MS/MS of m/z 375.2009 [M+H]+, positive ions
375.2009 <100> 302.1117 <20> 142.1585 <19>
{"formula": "C20H27FN4S", "smiles": "CCN(CC)CCCC(C)Nc1c(C#N)c(SC)nc2ccc(F)cc12", "instrument": "Orbitrap ID-X", "collision_energy": "NCE 20"}
